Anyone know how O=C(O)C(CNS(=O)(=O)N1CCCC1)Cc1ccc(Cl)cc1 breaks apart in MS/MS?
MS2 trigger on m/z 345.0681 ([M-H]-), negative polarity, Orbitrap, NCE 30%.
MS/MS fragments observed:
(77.965 0.05) "NO2S-"; (107.976 1.00); (149.039 0.14) "C4H9N2O2S-"; (273.995 0.82) "C10H9ClNO4S-".
